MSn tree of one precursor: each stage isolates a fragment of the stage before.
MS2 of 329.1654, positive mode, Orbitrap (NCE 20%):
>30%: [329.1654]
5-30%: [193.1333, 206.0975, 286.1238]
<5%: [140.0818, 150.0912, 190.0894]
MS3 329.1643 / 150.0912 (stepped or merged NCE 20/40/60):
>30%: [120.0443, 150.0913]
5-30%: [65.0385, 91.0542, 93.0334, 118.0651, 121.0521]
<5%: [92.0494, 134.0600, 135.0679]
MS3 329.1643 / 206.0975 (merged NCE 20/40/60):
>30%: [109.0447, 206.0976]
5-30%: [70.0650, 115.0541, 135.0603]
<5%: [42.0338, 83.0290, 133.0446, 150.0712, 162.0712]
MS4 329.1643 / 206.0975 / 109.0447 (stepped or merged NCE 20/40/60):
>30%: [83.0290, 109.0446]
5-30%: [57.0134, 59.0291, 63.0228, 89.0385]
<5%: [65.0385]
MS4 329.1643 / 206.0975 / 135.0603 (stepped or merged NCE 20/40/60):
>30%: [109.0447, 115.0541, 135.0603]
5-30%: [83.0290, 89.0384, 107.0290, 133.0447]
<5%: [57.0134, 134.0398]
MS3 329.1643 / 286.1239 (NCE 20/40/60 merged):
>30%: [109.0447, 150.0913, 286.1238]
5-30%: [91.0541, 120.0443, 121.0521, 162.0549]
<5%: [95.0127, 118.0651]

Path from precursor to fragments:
C19H22FN2O2+, minus C10H10FNO gives C9H12NO+
C19H22FN2O2+, minus C7H9NO gives C12H13FNO+, minus C5H7NO gives C7H6F+
C19H22FN2O2+, minus C2H5N gives C17H17FNO2+
{"adduct": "[M+H]+", "formula": "C19H21FN2O2", "smiles": "COc1ccccc1N1CCN(C(=O)Cc2cccc(F)c2)CC1"}
